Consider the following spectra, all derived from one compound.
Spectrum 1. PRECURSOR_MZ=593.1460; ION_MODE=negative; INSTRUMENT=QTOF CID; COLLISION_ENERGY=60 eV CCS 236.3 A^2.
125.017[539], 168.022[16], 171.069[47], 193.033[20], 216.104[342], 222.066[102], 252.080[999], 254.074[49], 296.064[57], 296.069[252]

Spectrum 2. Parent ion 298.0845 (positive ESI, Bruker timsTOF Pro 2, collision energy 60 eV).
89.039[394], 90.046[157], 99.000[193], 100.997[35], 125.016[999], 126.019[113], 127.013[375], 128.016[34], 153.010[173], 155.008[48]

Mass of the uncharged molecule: 297.0766 from 593.1460 as [2M-H]-, 297.0772 from 298.0845 as [M+H]+.
formula	C14H16ClNO4
fragments	from the [2M-H]- precursor, 296.069 C14H15ClNO4-, 252.080 C13H15ClNO2-, 216.104 C13H14NO2-, 125.017 C7H6Cl-
smiles	Cc1cc(C(=O)NC2(C(=O)O)CCOCC2)ccc1Cl
